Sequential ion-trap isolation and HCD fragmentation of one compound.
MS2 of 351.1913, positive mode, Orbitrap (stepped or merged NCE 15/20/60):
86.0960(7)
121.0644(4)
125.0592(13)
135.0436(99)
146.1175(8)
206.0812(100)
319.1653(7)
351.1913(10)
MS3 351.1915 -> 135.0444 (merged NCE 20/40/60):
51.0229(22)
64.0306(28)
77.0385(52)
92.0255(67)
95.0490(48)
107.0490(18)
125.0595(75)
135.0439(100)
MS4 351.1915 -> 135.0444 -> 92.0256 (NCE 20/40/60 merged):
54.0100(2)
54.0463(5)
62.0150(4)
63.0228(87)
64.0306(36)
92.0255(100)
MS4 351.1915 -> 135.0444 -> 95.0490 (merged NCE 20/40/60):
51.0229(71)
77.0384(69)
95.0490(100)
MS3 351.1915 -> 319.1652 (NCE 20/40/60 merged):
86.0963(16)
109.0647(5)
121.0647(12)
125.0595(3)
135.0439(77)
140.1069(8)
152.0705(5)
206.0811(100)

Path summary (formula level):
C18H27N2O5+ -(C10H20N2O3)-> C8H7O2+ -(C2H3O)-> C6H4O+
C18H27N2O5+ -(C10H20N2O3)-> C8H7O2+ -(C2O)-> C6H7O+
C18H27N2O5+ -(CH4O)-> C17H23N2O4+
adduct	[M+H]+
formula	C18H26N2O5
smiles	COC(=O)C(CC(C)C)NC(=O)CCNC(=O)c1cccc(OC)c1
